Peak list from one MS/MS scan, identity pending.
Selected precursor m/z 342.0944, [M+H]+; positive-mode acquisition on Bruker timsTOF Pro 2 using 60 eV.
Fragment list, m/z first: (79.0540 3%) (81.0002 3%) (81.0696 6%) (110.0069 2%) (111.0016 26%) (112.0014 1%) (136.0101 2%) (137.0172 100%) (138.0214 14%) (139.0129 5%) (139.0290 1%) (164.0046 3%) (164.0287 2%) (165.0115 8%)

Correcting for [M+H]+, the parent compound comes out at 342.0944 - 1.0073 = 341.0871 Da.
Elemental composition C14H19N3O3S2 (+1.0 ppm, RDBE 7), picked from 81 formulas within 10 ppm.
The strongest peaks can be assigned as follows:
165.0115 C7H5N2OS+, loss of C7H15NO2S
137.0172 C6H5N2S+, loss of C8H15NO3S
81.0696 C6H9+, loss of C8H11N3O3S2
Final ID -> CS(=O)(=O)C1CCCC(NC(=O)Cc2cn3ccsc3n2)C1 | C14H19N3O3S2
